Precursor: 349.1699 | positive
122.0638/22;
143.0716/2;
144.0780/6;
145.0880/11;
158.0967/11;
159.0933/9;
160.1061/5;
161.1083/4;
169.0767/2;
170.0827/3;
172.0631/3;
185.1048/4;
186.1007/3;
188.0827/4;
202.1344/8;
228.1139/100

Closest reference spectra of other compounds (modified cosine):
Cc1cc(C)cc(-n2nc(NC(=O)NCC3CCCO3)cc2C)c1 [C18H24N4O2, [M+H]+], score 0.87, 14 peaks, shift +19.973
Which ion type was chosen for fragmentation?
[M+H]+
Neutral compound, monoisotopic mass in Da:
348.1620
Molecular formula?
C17H24N4O2S
Precursor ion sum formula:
C17H25N4O2S+
For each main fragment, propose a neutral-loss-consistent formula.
228.1139 C13H14N3O+, 202.1344 C12H16N3+, 122.0638 C4H12NOS+
Known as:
1-[1-(3,5-dimethylphenyl)-5-methyl-1H-pyrazol-3-yl]-3-(1-methanesulfinylpropan-2-yl)urea
Assigned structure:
Cc1cc(C)cc(-n2nc(NC(=O)NC(C)CS(C)=O)cc2C)c1
MS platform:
Bruker timsTOF Pro 2
CE:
stepped 20/40/60 eV
CCS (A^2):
190.7
